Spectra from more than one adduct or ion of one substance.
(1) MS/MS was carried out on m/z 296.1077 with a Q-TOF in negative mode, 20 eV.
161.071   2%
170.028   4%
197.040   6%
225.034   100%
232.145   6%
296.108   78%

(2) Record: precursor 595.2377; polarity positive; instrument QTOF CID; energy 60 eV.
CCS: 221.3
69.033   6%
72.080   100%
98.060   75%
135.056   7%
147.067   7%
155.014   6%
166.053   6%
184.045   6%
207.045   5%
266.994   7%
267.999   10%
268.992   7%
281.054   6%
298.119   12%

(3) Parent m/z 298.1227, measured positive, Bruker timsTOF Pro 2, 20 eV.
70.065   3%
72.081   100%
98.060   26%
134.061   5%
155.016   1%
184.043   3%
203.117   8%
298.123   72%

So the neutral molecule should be 297.1150 from 296.1077 as [M-H]-, 297.1152 from 595.2377 as [2M+H]+, 297.1154 from 298.1227 as [M+H]+.
MolecularFormula:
C13H19N3O3S
Top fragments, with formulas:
from the [M+H]+ precursor, 203.117 C12H15N2O+; 184.043 C8H10NO2S+; 134.061 C8H8NO+; 98.060 C5H8NO+; 72.081 C4H10N+
Translate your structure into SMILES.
C1CCCN1C(=O)NCc1cccc(S(=O)(=O)NC)c1
